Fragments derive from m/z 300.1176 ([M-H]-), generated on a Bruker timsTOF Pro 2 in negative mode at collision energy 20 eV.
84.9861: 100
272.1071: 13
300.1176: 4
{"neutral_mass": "301.1249", "candidate_formulas": "C16H19N3OS (0.0 ppm), C13H17F6N (-5.5 ppm), C8H18ClF2N7O (+6.4 ppm), C8H15F4N7O (-8.5 ppm); 33 CHNOPSFCl formulas within 10 ppm", "formula": "C16H19N3OS", "precursor_ion": "C16H18N3OS-", "name": "N-{[(1R,3S)-3-(propan-2-yl)-2,3-dihydro-1H-inden-1-yl]methyl}-1,2,3-thiadiazole-5-carboxamide", "smiles": "CC(C)C1CC(CNC(=O)c2cnns2)c2ccccc21"}
